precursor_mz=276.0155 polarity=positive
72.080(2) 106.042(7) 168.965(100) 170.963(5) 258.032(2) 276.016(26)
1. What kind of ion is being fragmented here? [M+H]+
2. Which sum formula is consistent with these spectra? C11H15BrClN
3. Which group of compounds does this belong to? Benzene and substituted derivatives / Phenylmethylamines
4. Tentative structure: CCN(CCCl)Cc1ccccc1Br
5. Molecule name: DSP 4
6. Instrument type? Orbitrap ID-X
7. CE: 20% (normalized)
